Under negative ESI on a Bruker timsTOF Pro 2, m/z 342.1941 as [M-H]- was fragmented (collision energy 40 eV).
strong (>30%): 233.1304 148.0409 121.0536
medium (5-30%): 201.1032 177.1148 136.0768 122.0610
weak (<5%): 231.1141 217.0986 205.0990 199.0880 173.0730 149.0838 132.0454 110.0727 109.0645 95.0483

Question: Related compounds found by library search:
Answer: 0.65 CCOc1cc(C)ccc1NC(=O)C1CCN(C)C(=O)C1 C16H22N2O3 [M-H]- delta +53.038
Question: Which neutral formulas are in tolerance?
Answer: C18H25N5O2 (+1.6 ppm), C18H33NOS2 (+3.0 ppm), C16H30N3O3P (-3.2 ppm), C12H30ClN5O4 (+8.0 ppm), C13H23F2N9 (-9.0 ppm); 29 CHNOPSFCl formulas within 10 ppm
Question: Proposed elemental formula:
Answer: C18H25N5O2
Question: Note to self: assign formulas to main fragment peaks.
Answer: 233.1304 C13H17N2O2-, 201.1032 C12H13N2O-, 177.1148 C9H13N4-, 148.0409 C8H6NO2-, 136.0768 C8H10NO-, 132.0454 C8H6NO-, 122.0610 C7H8NO-, 121.0536 C5H5N4-
Question: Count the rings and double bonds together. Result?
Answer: 9
Question: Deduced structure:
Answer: c1c(C)ccc(OC)c1NC(=O)C1CCCN1Cc1n[nH]c(CC)n1
